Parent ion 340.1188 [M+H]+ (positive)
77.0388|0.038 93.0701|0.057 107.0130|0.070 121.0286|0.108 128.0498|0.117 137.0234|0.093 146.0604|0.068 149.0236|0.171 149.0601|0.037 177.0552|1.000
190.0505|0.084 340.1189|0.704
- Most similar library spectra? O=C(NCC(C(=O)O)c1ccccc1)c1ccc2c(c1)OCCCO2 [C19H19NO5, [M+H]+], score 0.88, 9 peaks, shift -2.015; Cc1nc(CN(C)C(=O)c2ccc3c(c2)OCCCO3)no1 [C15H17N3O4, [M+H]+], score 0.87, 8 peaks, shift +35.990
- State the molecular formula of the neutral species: C19H17NO5
- Structure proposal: C(=O)(O)c1ccc2c(c1)CCN2C(=O)c1ccc2c(c1)OCCCO2
- Name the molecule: 1-(3,4-dihydro-2H-1,5-benzodioxepine-7-carbonyl)-2,3-dihydro-1H-indole-5-carboxylic acid
- MS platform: Bruker timsTOF Pro 2
- Collision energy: 20/40/60 eV combined
- CCS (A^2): 182.6
